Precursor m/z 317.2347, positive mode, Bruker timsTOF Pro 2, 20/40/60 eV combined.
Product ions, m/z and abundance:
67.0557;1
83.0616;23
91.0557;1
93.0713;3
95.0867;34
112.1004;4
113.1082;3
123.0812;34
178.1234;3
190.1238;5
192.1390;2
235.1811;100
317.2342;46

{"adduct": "[M+H]+", "neutral_mass": "316.2263", "candidate_formulas": "C15H29FN4O2 (-0.1 ppm), C17H33ClN2O (-2.3 ppm), C18H28N4O (+3.5 ppm), C8H26F2N10O (+4.8 ppm), C18H36S2 (+5.0 ppm); 10 CHNOPSFCl formulas within 10 ppm", "formula": "C18H28N4O", "fragments": "235.1811 C14H23N2O+; 123.0812 C8H11O+; 95.0867 C7H11+", "smiles": "n1(C)ccnc1C1CN(C(=O)C2=CCCCCC2)CCN1CC"}
